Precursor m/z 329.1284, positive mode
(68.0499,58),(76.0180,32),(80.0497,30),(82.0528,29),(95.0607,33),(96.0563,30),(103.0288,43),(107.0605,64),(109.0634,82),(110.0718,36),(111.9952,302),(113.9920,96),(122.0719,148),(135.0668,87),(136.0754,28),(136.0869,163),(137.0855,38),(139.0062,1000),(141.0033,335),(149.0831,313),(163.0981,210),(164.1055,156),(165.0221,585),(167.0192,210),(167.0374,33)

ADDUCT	[M+H]+
NEUTRAL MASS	328.1203
CANDIDATE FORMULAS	C16H17ClN6 (+2.4 ppm), C13H20F4N2OS (-6.5 ppm), C17H12N8 (+8.0 ppm); 59 CHNOPSFCl formulas within 10 ppm
FORMULA	C16H17ClN6
NAME	7-({6-chloroimidazo[1,2-a]pyridin-2-yl}methyl)-3-cyclopropyl-5H,6H,7H,8H-[1,2,4]triazolo[4,3-a]pyrazine
SMILES	Clc1ccc2nc(CN3CCn4c(nnc4C4CC4)C3)cn2c1
INSTRUMENT	Bruker timsTOF Pro 2
COLLISION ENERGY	60 eV
CCS	172.8
